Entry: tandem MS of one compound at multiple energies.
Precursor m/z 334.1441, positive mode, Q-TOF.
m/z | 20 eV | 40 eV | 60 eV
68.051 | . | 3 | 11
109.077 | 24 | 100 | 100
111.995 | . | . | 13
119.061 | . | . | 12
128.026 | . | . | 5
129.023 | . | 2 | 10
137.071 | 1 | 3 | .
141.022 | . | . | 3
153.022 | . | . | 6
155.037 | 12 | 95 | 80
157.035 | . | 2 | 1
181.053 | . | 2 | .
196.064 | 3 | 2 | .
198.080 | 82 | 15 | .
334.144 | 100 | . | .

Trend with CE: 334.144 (C16H21ClN5O+) dominant early, 109.077 (C6H9N2+) dominant late.
What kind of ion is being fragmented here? [M+H]+. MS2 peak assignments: 198.080 C9H13ClN3+; 155.037 C7H8ClN2+; 129.023 C5H6ClN2+; 119.061 C7H7N2+; 111.995 C5H3ClN+; 109.077 C6H9N2+; 68.051 C4H6N+. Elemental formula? C16H20ClN5O. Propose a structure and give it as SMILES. Cc1n[nH]c(C)c1CC(=O)N1CCN(c2ncccc2Cl)CC1.
